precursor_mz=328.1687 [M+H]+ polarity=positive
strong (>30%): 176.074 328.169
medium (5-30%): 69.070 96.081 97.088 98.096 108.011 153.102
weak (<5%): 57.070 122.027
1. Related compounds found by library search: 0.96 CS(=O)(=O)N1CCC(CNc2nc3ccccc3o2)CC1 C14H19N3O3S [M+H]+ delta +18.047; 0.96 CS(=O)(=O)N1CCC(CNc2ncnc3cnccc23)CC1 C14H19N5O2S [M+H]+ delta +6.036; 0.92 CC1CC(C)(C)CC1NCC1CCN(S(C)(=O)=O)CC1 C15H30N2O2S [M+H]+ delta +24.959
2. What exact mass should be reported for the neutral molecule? 327.1617
3. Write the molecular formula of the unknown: C15H25N3O3S
4. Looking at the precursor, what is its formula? C15H26N3O3S+
5. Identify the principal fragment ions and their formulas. 176.074 C7H14NO2S+; 153.102 C8H13N2O+; 98.096 C6H12N+; 96.081 C6H10N+; 69.070 C5H9+
6. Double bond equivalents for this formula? 5
7. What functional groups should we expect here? sulfonamide, piperidine
8. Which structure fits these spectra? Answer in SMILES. CC(C)(C)c1ccc(=O)n(CC2CCN(S(C)(=O)=O)CC2)n1
9. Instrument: Orbitrap ID-X
10. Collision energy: NCE 20/30/45/60 merged
